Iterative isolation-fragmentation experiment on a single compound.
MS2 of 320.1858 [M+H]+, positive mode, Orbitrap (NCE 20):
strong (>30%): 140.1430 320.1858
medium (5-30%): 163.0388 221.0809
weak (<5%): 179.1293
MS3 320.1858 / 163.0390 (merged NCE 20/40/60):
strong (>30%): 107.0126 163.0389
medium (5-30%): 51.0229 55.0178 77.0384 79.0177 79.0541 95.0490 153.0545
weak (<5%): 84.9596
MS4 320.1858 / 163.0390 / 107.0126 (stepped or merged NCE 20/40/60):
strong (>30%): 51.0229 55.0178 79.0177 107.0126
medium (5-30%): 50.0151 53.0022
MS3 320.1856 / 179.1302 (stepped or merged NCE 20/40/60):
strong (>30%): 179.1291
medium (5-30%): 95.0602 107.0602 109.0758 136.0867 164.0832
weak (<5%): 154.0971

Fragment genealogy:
C18H26NO4+, minus C9H19NO gives C9H7O3+, minus C3H4O gives C6H3O2+
- Write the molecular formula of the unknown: C18H25NO4
- What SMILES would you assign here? CC1CCN(CC(C)OC(=O)c2ccc3c(c2)OCCO3)CC1
- Title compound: 1-(4-methylpiperidin-1-yl)propan-2-yl 2,3-dihydro-1,4-benzodioxine-6-carboxylate
